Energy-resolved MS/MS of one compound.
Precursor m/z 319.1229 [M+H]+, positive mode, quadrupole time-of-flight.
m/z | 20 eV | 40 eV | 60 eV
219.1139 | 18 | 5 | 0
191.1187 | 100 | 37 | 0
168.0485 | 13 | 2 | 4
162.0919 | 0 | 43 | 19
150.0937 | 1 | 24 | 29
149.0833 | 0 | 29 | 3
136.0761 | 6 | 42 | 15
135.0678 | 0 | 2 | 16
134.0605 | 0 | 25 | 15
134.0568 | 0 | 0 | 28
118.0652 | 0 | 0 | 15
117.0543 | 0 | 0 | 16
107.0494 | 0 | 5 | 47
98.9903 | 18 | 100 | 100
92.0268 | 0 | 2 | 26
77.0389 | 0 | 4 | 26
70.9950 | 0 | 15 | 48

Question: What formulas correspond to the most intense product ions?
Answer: 219.1139 C12H15N2O2+; 191.1187 C11H15N2O+; 162.0919 C10H12NO+; 136.0761 C8H10NO+; 134.0605 C8H8NO+; 118.0652 C8H8N+; 107.0494 C7H7O+; 77.0389 C6H5+
Question: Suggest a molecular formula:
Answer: C15H18N4O2S
Question: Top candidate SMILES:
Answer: COc1cccc(N2CCN(C(=O)c3snnc3C)CC2)c1
